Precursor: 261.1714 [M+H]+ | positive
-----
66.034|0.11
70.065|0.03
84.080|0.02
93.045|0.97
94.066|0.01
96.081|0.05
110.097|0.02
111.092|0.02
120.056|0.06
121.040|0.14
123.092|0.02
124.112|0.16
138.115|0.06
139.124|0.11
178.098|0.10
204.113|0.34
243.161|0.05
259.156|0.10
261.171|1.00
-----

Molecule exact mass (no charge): 260.1637
Formula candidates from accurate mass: C14H20N4O (+1.6 ppm), C14H28S2 (+3.4 ppm), C12H25N2O2P (-4.8 ppm), C13H25ClN2O (-5.4 ppm), C9H20F4N4 (+6.6 ppm); 8 CHNOPSFCl formulas within 10 ppm
What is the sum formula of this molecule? C14H20N4O
Putative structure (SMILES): CC1CN2CCCC2CN1C(=O)c1cccc(N)n1
Which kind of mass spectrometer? Bruker timsTOF Pro 2
Collision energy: 20/40/60 eV combined
Collision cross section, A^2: 159.7
